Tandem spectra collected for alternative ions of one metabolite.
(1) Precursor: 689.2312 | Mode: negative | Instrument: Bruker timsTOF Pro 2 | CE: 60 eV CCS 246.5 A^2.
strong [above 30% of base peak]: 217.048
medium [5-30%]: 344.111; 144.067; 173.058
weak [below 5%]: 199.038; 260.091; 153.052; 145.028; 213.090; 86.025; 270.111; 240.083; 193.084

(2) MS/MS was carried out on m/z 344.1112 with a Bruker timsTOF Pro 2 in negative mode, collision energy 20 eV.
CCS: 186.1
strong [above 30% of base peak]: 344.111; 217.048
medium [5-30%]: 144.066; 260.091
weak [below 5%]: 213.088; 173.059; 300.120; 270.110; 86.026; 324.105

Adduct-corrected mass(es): 345.1192 from 689.2312 as [2M-H]-; 345.1185 from 344.1112 as [M-H]-.
1. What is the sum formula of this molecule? C16H18F3NO4
2. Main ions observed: from the [2M-H]- precursor, 344.111 C16H17F3NO4-; 260.091 C12H13F3NO2-; 199.038 C10H6F3O-; 173.058 C9H8F3-; 144.067 C6H10NO3-
3. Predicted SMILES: O=C(O)CC1CN(C(=O)CCc2ccc(C(F)(F)F)cc2)CCO1
4. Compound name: 2-(4-{3-[4-(trifluoromethyl)phenyl]propanoyl}morpholin-2-yl)acetic acid
